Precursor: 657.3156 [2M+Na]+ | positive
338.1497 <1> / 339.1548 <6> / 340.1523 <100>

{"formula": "C18H23NO4", "fragments": "340.1523 C18H23NNaO4+", "instrument": "Bruker timsTOF Pro 2", "collision_energy": "20 eV", "ccs": "258.7"}
